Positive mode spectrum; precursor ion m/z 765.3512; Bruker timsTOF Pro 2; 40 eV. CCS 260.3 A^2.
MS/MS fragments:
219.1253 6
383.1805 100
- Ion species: [2M+H]+
- Exact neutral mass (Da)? 382.1729
- Top-ranked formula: C17H21F3N6O
- Give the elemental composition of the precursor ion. C34H43F6N12O2+
